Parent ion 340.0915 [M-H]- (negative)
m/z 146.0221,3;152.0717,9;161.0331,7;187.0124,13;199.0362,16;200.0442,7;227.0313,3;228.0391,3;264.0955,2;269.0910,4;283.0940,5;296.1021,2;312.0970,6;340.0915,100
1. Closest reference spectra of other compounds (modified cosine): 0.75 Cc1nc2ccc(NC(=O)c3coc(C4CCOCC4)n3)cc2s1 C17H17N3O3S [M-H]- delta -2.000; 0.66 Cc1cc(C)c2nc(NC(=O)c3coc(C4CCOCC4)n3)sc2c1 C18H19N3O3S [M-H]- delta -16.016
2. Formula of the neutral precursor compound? C15H14F3N3O3
3. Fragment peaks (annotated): 312.0970 C14H13F3N3O2-, 283.0940 C13H12F3N3O-, 228.0391 C9H5F3N3O-, 187.0124 C7H2F3N2O-, 161.0331 C6H4F3N2-, 152.0717 C8H10NO2-, 146.0221 C6H3F3N-
4. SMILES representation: O=C(Nc1ccc(C(F)(F)F)nc1)c1coc(C2CCOCC2)n1
5. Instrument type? Orbitrap ID-X
6. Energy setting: merged NCE 20/45/60
